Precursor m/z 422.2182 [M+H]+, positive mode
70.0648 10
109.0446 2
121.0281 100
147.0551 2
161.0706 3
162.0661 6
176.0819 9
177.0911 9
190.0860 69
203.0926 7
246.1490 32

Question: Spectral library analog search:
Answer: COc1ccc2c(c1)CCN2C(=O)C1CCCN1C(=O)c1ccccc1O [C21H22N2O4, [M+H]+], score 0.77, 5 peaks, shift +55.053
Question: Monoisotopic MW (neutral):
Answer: 421.2114
Question: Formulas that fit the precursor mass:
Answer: C20H31ClF3N3O (+0.4 ppm), C19H31F3N3O2P (+0.8 ppm), C23H27N5O3 (-1.1 ppm), C22H31NO7 (+2.1 ppm), C11H30F2N9O4P (-4.1 ppm); 44 CHNOPSFCl formulas within 5 ppm
Question: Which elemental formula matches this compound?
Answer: C23H27N5O3
Question: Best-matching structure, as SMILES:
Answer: CCCCOc1ccc(C(=O)N2CCN(c3nc4ccncc4n(C)c3=O)CC2)cc1
Question: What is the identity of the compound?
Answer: 2-[4-(4-BUTOXYBENZOYL)PIPERAZIN-1-YL]-4-METHYL-3H,4H-PYRIDO[3,4-B]PYRAZIN-3-ONE
Question: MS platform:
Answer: Orbitrap ID-X
Question: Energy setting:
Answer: NCE 60%
